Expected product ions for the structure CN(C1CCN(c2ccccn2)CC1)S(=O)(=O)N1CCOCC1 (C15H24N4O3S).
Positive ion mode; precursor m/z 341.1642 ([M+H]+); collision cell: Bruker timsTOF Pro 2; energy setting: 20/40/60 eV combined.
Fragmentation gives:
<peaks>
78.034 <0.122> C5H4N+
107.061 <0.969> C6H7N2+
119.061 <0.024> C7H7N2+
133.077 <0.193> C8H9N2+
145.077 <0.026> C9H9N2+
146.084 <0.020> C9H10N2+
159.092 <0.038> C10H11N2+
161.108 <0.941> C10H13N2+
254.096 <0.035> C11H16N3O2S+
341.164 <1.000> C15H25N4O3S+
</peaks>
CCS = 175.0
